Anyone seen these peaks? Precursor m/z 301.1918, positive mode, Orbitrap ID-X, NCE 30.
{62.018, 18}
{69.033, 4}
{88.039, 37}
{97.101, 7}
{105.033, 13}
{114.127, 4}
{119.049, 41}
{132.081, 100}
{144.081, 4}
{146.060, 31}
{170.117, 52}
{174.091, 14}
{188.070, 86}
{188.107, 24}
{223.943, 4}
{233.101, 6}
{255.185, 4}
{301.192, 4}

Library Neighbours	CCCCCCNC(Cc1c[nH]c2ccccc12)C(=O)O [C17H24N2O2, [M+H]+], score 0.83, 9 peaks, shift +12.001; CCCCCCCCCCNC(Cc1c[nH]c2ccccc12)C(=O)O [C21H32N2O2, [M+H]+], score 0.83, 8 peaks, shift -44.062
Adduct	[M+H]+
Formula	C18H24N2O2
Fragments	188.070 C11H10NO2+, 170.117 C9H16NO2+, 132.081 C9H10N+
Groups	carboxylic acid; secondary amine; benzene ring; indole
Smiles	O=C(O)C(Cc1c[nH]c2ccccc12)NCC1CCCCC1
Name	N-(cyclohexylmethyl)tryptophan
